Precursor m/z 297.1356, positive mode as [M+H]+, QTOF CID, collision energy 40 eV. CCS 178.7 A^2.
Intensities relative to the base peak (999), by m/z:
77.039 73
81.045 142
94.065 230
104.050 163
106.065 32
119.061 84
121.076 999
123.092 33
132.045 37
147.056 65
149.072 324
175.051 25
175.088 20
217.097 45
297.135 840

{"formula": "C16H16N4O2", "groups": "amide; lactam; benzene ring; imidazole", "name": "N-(3-oxo-2,3-dihydro-1H-isoindol-5-yl)-5H,6H,7H,8H-imidazo[1,5-a]pyridine-7-carboxamide", "smiles": "O=C1NCc2ccc(NC(=O)C3CCn4cncc4C3)cc21"}
